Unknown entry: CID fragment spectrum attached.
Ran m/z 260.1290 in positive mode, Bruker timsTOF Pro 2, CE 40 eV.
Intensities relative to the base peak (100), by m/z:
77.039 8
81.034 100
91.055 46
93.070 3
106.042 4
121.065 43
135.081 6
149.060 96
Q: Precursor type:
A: [M+H]+
Q: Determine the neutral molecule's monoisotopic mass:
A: 259.1208
Q: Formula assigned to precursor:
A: C15H18NO3+
Q: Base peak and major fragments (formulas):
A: 149.060 C9H9O2+, 91.055 C7H7+, 81.034 C5H5O+
Q: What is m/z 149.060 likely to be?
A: C9H9O2+
Q: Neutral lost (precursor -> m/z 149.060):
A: C6H9NO
Q: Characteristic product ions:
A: 77.039 = phenyl
Q: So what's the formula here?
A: C15H17NO3
Q: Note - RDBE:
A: 8
Q: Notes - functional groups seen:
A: amide; methoxy; benzene ring; furan
Q: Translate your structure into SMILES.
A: COc1cc(C(=O)N(C)Cc2ccco2)ccc1C
